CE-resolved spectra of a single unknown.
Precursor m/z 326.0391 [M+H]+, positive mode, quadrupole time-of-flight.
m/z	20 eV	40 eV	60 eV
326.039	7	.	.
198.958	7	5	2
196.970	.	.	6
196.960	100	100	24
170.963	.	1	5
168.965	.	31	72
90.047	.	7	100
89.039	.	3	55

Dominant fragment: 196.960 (C8H6BrO+) at low energy, 90.047 (C7H6+) at high energy.
Q: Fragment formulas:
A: 196.960 C8H6BrO+; 168.965 C7H6Br+; 90.047 C7H6+; 89.039 C7H5+
Q: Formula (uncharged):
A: C14H16BrNO3
Q: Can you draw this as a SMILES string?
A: C1CC1CN(CC(=O)O)C(=O)c1ccc(C)cc1Br
